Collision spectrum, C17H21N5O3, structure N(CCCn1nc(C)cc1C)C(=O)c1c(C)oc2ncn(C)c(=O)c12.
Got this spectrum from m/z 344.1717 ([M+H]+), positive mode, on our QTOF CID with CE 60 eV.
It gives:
strong (>30%): 191.046 [C9H7N2O3+] 190.062 [C9H8N3O2+]
medium (5-30%): 150.019 109.077 [C6H9N2+] 137.108 [C8H13N2+] 122.024
weak (<5%): 149.035 [C7H5N2O2+] 121.041 [C6H5N2O+]
CCS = 180.7
